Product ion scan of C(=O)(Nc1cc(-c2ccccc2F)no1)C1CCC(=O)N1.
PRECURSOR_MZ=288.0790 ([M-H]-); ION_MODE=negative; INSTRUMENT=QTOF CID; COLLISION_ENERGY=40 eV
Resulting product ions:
[75.0245,10]
[82.0300,34]
[84.0095,13]
[94.0292,21]
[95.0304,30]
[96.0453,22]
[109.0415,32]
[121.0450,19]
[122.0241,26]
[124.0394,26]
[125.0345,28]
[134.0407,36]
[138.0436,22]
[150.0199,31]
[156.0332,91]
[162.0361,11]
[165.0560,9]
[167.0466,34]
[176.0392,11]
[177.0473,100]
Ion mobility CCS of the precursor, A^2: 168.6
